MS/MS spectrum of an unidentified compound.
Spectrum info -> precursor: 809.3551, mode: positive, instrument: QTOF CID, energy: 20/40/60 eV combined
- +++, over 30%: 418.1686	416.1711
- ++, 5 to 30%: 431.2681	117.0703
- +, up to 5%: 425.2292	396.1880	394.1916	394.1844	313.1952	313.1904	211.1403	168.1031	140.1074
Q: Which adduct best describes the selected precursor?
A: [2M+Na]+
Q: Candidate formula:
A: C20H28ClN3O3
Q: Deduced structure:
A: CCN(CC)C(=O)c1ccc(NC(=O)C(C(C)C)N2CCCC2=O)cc1Cl
